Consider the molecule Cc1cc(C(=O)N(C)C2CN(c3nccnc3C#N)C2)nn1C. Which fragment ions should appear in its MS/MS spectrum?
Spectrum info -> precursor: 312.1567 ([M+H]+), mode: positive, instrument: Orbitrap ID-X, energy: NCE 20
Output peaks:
123.055:4 141.066:6 154.097:4 159.067:15 312.157:100
